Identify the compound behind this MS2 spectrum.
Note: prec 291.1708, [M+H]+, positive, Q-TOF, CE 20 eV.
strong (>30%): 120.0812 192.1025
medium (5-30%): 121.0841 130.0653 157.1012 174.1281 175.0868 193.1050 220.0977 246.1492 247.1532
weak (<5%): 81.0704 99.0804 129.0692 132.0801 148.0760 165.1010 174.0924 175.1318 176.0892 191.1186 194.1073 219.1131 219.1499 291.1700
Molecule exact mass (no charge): 290.1630. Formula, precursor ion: C16H23N2O3+. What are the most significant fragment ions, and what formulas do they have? 246.1492 C15H20NO2+, 192.1025 C11H14NO2+, 120.0812 C8H10N+. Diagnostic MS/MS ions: 120.0812 = phenylalanine immonium. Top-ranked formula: C16H22N2O3. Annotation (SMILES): CC(OCC1CC1)C(=O)NC(Cc1ccccc1)C(N)=O.
